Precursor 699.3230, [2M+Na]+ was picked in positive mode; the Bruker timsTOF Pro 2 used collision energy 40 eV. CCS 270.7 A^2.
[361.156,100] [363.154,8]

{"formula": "C17H26N2O3S"}
